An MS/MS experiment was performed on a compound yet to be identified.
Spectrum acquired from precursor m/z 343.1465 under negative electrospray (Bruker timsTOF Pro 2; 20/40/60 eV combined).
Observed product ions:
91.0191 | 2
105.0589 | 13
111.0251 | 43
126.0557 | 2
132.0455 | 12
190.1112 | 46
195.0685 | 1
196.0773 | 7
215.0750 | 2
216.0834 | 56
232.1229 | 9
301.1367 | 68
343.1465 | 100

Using [M-H]-, the arithmetic 343.1465 + 1.0073 gives 344.1538 Da for M.
Taking C19H21FN2O3 from the 61 candidates at 10 ppm (+0.5 ppm error, RDBE 10).
Main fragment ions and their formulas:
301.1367 C17H18FN2O2-, loss of ketene (C2H2O)
216.0834 C13H11FNO-, loss of C6H9NO2
190.1112 C11H14N2O-, loss of C8H6FO2
111.0251 C6H4FO-, loss of C13H16N2O2
105.0589 C7H7N-, loss of C12H13FNO3
Bond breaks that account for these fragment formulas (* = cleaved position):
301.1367 *NC(C)(C)C(=O)Nc1cccc(COc2cccc(F)c2)c1
216.0834 *Nc1cccc(COc2cccc(F)c2)c1
190.1112 *Cc1cccc(NC(=O)C(C)(C)N*)c1
111.0251 *Oc1cccc(F)c1
Compound: CC(=O)NC(C)(C)C(=O)Nc1cccc(COc2cccc(F)c2)c1; Formula: C19H21FN2O3
